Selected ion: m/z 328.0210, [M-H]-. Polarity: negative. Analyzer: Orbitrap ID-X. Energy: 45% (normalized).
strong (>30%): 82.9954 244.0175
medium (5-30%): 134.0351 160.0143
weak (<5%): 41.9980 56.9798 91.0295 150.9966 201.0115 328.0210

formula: C15H11N3O2S2
groups: amide, pyridine, thiophene
smiles: C(=O)(Nc1cccc(NC(=O)c2cccs2)n1)c1cccs1
